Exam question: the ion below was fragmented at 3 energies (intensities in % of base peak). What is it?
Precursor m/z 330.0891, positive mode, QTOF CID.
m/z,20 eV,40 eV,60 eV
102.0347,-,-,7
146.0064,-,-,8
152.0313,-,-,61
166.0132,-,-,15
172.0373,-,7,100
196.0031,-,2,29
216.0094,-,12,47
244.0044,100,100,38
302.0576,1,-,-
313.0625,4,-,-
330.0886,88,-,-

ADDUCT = [M+H]+
FRAGMENTS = 244.0044 C10H5F3NOS+, 216.0094 C9H5F3NS+, 196.0031 C9H4F2NS+
FORMULA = C14H14F3N3OS
SMILES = c12nc(C(F)(F)F)ccc1c(C)c(C(=O)N1CCC(N)C1)s2
NAME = (3S)-1-[3-methyl-6-(trifluoromethyl)thieno[2,3-b]pyridine-2-carbonyl]pyrrolidin-3-amine
